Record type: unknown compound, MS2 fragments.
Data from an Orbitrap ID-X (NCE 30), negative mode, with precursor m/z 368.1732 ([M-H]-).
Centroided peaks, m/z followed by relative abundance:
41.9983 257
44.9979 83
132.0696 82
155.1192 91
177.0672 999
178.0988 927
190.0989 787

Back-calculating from [M-H]-, 368.1732 + 1.0073 yields a neutral mass of 369.1805 Da.
Filtering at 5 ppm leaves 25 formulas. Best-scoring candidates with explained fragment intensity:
C19H23N5O3 +1.0 ppm, 100%
C16H24FN5O4 -2.0 ppm, 100%
C17H28N3O4P -3.4 ppm, 100%
C13H24N9O2P +3.8 ppm, 100%
C18H28ClN3O3 -3.9 ppm, 100%
Parsimony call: C19H23N5O3 (+1.0 ppm, RDBE 11) beats C16H24FN5O4, which covers the fragments equally but needs more heteroatom kinds.
Fragment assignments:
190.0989 C10H12N3O-, loss of C9H10N2O2
178.0988 C9H12N3O-, loss of C10H10N2O2
177.0672 C9H9N2O2-, loss of C10H13N3O
132.0696 C8H8N2-, loss of C11H14N3O3
41.9983 CNO-, loss of C18H22N4O2; cyanate
Fragmentation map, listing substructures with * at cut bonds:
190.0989 *CCC(C1CC1)C(*)c1n[nH]c(=O)n1C
178.0988 *CC(C1CC1)C(*)c1n[nH]c(=O)n1C
177.0672 *N(*)C(=O)c1cnc2c(c1)CCOC2
Identified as C1COCc2ncc(C(=O)N3CCC(C4CC4)C3c3n[nH]c(=O)n3C)cc21 (molecular formula C19H23N5O3).
